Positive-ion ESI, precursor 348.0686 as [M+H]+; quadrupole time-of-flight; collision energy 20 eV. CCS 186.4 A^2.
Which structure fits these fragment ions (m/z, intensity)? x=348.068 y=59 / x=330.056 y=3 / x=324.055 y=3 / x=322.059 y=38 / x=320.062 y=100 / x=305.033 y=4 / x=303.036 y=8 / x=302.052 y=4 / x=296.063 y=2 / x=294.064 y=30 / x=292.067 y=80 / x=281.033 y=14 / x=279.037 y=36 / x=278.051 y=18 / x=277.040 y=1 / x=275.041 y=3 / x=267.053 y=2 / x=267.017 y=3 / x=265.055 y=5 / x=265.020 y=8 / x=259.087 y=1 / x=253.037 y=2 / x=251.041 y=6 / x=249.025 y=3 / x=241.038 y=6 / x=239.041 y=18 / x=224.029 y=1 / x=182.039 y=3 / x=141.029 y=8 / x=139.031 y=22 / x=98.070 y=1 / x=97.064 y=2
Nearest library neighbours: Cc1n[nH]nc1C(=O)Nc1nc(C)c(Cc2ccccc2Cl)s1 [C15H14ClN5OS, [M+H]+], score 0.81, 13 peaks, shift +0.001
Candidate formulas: C11H17Cl2F2N3O3 (-0.5 ppm), C15H14ClN5OS (+1.6 ppm), C14H18ClNO5S (+5.5 ppm), C11H10N9O3P (-8.9 ppm); 101 CHNOPSFCl formulas within 10 ppm
So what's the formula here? C15H14ClN5OS
Structural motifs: amide, benzene ring, thiazole, aryl chloride
Structural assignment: Cc1cccc(Cc2cnc(NC(=O)c3n[nH]nc3C)s2)c1Cl
